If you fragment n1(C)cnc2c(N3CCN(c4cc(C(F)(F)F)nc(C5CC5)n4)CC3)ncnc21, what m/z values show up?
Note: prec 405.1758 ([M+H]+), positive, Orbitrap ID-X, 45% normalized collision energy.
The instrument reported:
* 176.0932|934 [C8H10N5+]
* 202.1090|931 [C10H12N5+]
* 203.1044|57
* 230.0903|999 [C10H11F3N3+]
* 256.1060|175 [C12H13F3N3+]
* 362.1340|23 [C16H15F3N7+]
* 405.1762|102 [C18H20F3N8+]
